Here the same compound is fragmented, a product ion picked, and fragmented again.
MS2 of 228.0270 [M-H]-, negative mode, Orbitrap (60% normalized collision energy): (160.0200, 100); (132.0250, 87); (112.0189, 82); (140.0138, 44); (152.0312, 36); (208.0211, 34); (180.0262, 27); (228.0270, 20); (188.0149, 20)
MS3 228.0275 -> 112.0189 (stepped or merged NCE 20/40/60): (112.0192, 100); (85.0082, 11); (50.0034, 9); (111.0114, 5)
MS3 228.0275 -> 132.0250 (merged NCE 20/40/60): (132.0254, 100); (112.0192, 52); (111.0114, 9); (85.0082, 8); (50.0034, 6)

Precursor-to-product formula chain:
C10H5F3NO2- -(C2H3F3O2)-> C8H2N-
formula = C10H6F3NO2
smiles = Nc1ccc2c(C(F)(F)F)cc(=O)oc2c1
